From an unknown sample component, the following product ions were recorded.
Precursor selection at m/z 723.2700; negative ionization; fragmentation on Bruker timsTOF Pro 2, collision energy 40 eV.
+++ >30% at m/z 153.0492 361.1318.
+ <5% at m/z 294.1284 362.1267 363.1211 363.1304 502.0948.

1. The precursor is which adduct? [2M-H]-
2. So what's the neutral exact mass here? 362.1388
3. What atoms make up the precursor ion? C30H41F6N8O2S2-
4. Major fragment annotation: 361.1318 C15H20F3N4OS-, 153.0492 C7H9N2S-
5. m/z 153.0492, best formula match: C7H9N2S-
6. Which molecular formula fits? C15H21F3N4OS
7. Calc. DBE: 6
8. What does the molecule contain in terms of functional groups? tertiary amine; urea; pyrrolidine; thiazole; trifluoromethyl
9. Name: 1-(4-cyclobutyl-1,3-thiazol-2-yl)-3-{[1-(2,2,2-trifluoroethyl)pyrrolidin-3-yl]methyl}urea
10. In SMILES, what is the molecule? O=C(NCC1CCN(CC(F)(F)F)C1)Nc1nc(C2CCC2)cs1
